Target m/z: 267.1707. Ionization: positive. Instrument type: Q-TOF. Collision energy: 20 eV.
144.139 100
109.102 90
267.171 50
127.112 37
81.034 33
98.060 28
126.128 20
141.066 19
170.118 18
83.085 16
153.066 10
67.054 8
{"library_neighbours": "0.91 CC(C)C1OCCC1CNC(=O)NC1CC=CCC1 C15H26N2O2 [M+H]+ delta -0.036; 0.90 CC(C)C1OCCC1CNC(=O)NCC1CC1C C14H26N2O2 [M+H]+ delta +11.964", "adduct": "[M+H]+", "formula": "C14H22N2O3", "smiles": "CC(C)C1OCCC1CNC(=O)NCc1ccoc1"}
